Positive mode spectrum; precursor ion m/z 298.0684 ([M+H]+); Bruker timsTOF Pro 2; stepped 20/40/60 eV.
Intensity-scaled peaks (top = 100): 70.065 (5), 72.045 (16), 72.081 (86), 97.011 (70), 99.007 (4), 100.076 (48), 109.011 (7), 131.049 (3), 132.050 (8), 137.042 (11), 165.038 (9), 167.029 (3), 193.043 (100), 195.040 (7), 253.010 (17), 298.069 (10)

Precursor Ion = C12H16N3O2S2+
Neutral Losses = C2H7N (dimethylamine or ethylamine) to 253.010
Formula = C12H15N3O2S2
Rdbe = 7
Groups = amide; thioether; thiophene
Smiles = c1csc(Cc2nnc(SC(C)C(=O)N(C)C)o2)c1
